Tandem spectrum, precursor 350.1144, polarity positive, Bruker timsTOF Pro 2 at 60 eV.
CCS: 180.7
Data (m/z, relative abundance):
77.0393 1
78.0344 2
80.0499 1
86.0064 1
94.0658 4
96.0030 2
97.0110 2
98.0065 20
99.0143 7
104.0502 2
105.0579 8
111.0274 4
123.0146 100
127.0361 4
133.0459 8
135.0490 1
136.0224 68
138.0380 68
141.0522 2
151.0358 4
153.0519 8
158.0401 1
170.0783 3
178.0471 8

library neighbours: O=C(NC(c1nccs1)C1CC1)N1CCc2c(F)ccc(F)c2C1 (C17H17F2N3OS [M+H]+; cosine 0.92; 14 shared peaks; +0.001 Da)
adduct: [M+H]+
formula: C17H17F2N3OS
smiles: c1(C(NC(=O)N2CCc3c(F)cc(F)cc3C2)C2CC2)nccs1
